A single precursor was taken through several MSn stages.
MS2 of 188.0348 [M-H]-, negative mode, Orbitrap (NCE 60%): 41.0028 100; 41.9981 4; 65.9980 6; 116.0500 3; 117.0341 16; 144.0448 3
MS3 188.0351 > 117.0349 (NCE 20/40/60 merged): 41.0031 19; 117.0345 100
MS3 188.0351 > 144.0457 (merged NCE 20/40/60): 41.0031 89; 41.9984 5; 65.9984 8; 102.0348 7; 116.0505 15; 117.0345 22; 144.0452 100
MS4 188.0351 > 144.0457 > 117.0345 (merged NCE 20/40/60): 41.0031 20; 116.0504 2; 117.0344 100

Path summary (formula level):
C10H6NO3- -(CO2)-> C9H6NO- -(CHN)-> C8H5O-
{"formula": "C10H7NO3", "smiles": "O=C(O)c1cnc(-c2ccccc2)o1"}
